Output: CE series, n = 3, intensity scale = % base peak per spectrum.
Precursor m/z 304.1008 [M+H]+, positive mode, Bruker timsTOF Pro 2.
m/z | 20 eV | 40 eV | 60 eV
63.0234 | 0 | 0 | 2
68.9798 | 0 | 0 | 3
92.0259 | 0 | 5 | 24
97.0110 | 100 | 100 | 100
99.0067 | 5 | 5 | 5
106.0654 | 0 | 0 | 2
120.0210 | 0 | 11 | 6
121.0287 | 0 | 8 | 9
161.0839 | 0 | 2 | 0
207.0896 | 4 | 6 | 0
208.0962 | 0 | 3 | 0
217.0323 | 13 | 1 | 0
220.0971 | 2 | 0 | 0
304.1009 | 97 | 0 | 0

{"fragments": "217.0323 C12H9O2S+, 120.0210 C7H4O2+, 97.0110 C5H5S+, 92.0259 C6H4O+", "formula": "C16H17NO3S", "smiles": "O=C(c1cccc(OCc2cccs2)c1)N1CCC(O)C1"}
